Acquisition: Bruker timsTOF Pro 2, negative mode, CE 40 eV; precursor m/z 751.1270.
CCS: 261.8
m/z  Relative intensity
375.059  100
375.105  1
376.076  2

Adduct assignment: [2M-H]-. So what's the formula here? C16H16N4O3S2.
